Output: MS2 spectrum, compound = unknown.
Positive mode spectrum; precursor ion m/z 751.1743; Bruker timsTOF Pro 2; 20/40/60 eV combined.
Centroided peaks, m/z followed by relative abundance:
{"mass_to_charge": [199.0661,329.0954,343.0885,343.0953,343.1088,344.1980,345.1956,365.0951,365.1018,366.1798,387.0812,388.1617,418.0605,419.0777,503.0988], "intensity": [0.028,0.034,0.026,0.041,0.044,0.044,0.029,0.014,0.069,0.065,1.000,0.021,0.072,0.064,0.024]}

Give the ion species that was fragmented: [2M+Na]+
Which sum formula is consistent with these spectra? C17H20N2O3S2
Enter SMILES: O=C(CCNS(=O)(=O)Cc1ccccc1)N1CCc2sccc2C1
